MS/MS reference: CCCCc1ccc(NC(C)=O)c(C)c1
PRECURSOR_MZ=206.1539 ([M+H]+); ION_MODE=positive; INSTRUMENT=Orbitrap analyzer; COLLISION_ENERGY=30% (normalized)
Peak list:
Tall [> 30 %]	150.091 [C9H12NO+] / 108.081 [C7H10N+] / 164.144 [C11H18N+] / 206.155 [C13H20NO+]
Medium [5–30 %]	57.070 [C4H9+]
Short [≤ 5 %]	109.065 / 105.070 [C8H9+] / 188.144 [C13H18N+]
